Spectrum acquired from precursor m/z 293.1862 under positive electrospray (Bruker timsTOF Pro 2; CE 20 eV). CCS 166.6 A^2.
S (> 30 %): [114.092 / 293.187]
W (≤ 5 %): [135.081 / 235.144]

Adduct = [M+H]+
Neutral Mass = 292.1787
Formula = C16H24N2O3
Precursor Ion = C16H25N2O3+
Smiles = c1cc(CCNC(=O)CN2CCOC(C)C2)ccc1OC
